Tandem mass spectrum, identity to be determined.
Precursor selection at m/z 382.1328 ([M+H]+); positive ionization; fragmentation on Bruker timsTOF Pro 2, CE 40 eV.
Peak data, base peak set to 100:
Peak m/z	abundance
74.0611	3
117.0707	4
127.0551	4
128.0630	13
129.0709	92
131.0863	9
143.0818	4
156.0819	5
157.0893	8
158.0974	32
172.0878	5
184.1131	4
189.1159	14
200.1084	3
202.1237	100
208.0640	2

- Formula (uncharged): C21H20ClN3O2
- SMILES: Clc1ccc(-c2noc(CN3CCOC4(CCc5ccccc54)C3)n2)cc1
- Which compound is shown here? 4'-{[3-(4-chlorophenyl)-1,2,4-oxadiazol-5-yl]methyl}-2,3-dihydrospiro[indene-1,2'-morpholine]
